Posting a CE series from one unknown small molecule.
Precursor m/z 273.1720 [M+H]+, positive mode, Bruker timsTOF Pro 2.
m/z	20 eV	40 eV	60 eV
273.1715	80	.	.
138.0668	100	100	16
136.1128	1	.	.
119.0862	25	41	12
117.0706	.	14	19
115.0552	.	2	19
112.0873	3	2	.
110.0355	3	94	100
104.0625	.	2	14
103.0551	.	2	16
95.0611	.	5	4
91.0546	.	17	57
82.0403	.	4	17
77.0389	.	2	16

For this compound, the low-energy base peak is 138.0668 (C6H8N3O+) and the high-energy base peak is 110.0355 (C4H4N3O+).
1. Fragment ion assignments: 138.0668 C6H8N3O+; 119.0862 C9H11+; 117.0706 C9H9+; 115.0552 C9H7+; 110.0355 C4H4N3O+; 104.0625 C8H8+; 103.0551 C8H7+; 91.0546 C7H7+
2. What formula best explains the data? C15H20N4O
3. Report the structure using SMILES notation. CCc1ccccc1CNC(=O)Nc1cnn(CC)c1
